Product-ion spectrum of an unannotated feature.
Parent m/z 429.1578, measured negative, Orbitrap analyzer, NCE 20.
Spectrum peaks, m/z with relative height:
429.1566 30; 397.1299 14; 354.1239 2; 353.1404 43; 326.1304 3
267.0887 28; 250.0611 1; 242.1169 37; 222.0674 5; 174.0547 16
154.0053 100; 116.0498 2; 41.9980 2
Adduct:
[M-H]-
What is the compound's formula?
C23H27ClN2O4
Deduced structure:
O=C(NC(Cc1ccccc1)C(=O)OC)C(CC(C)C)NC(=O)c1ccc(Cl)cc1
